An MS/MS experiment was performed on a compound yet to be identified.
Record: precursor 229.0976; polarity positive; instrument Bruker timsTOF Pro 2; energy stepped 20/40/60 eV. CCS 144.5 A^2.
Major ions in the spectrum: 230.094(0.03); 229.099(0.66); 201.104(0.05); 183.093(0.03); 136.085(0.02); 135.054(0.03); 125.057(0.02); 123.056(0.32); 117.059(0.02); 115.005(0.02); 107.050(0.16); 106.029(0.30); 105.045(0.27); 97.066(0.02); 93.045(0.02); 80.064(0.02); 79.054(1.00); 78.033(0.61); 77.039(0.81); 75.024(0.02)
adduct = [M+H-H2O]+
formula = C13H14N2O3
groups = carboxylic acid, amide, pyridine
smiles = c1cccc(C(=O)NC2CC(C(=O)O)C3CC23)n1
name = rac-(1R,2R,4S,5S)-4-(pyridine-2-amido)bicyclo[3.1.0]hexane-2-carboxylic acid
